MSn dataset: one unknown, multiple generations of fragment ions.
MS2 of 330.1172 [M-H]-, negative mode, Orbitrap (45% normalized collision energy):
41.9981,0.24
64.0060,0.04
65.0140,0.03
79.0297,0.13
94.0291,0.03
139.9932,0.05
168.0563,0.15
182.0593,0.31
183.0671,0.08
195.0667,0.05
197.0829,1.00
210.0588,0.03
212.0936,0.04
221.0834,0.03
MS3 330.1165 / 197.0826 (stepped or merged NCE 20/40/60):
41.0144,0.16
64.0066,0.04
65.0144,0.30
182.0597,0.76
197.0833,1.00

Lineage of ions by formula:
C16H14F2N5O-, minus C5H5F2NO gives C11H9N4-
Formula: C16H15F2N5O. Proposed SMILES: Cn1nc(-c2ccccc2)c2c(NC(=O)C3CC3C(F)F)[nH]nc21.
